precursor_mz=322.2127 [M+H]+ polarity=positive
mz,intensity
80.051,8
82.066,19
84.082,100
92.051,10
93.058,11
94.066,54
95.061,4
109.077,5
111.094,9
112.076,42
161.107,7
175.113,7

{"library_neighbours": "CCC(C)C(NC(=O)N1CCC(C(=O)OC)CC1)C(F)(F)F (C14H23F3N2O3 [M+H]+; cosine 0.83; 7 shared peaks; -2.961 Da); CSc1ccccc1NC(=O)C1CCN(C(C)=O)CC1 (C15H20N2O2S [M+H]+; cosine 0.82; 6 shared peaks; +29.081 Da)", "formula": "C17H27N3O3", "precursor_ion": "C17H28N3O3+", "fragments": "112.076 C6H10NO+; 94.066 C6H8N+; 93.058 C6H7N+; 84.082 C5H10N+; 82.066 C5H8N+", "diagnostic_ions": "84.082 = tetrahydropyridinium (piperidine type)", "smiles": "N1(C(=O)CCC)CCC(c2nc(C(C)(OC)C3CC3)no2)CC1", "name": "1-{4-[3-(1-cyclopropyl-1-methoxyethyl)-1,2,4-oxadiazol-5-yl]piperidin-1-yl}butan-1-one", "instrument": "Bruker timsTOF Pro 2", "collision_energy": "60 eV", "ccs": "170.3"}
